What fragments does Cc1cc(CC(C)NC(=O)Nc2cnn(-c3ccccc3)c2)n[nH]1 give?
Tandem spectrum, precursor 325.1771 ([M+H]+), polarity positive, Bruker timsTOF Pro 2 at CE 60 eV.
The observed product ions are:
[
* 160.0877 <36>
* 143.0607 <49>
* 133.0766 <65>
* 131.0610 <46>
* 123.0922 <688>
* 116.0498 <116>
* 106.0656 <241>
* 104.0499 <131>
* 95.0609 <999>
* 83.0606 <141>
* 79.0546 <37>
* 77.0386 <102>
]
